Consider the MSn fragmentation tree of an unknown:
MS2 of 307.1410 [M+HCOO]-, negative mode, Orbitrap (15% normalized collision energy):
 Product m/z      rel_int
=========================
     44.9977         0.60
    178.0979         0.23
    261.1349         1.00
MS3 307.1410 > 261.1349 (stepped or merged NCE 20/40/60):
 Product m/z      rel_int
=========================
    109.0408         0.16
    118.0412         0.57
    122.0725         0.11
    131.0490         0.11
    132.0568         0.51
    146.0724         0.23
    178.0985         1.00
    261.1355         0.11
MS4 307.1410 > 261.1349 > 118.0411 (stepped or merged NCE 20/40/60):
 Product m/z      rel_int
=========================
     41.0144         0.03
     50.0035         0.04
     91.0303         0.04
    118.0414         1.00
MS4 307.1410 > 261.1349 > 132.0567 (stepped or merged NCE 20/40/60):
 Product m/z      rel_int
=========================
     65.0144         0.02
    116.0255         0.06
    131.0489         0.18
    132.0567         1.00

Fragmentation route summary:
C14H19N4O4- -(CH2O2)-> C13H17N4O2- -(C7H13NO2)-> C6H4N3-
C14H19N4O4- -(CH2O2)-> C13H17N4O2- -(C6H11NO2)-> C7H6N3-
Which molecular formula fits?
C13H18N4O2
Deduced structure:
O=C(Nc1cccnc1N1CCOCC1)NC1CC1
